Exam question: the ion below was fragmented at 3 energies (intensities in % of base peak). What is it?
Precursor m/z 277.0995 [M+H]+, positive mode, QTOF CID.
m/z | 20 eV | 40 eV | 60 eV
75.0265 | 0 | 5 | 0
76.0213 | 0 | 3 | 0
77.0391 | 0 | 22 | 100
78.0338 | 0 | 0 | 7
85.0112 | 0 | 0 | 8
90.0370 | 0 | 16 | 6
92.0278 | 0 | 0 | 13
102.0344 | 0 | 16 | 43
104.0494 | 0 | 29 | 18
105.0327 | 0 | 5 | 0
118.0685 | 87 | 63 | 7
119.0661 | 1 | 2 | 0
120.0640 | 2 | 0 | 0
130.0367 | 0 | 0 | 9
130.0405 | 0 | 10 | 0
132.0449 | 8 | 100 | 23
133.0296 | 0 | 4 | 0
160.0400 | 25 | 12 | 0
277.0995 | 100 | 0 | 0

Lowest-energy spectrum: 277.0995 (C14H17N2O2S+) on top. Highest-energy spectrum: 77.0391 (C6H5+) on top.
Q: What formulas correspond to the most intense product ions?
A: 160.0400 C9H6NO2+; 132.0449 C8H6NO+; 118.0685 C5H12NS+; 104.0494 C7H6N+; 102.0344 C7H4N+; 90.0370 C3H8NS+; 77.0391 C6H5+
Q: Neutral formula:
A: C14H16N2O2S
Q: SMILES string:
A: O=C(Cc1noc2ccccc12)N1CCCSCC1
Q: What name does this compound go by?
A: 2-(1,2-benzoxazol-3-yl)-1-(1,4-thiazepan-4-yl)ethan-1-one
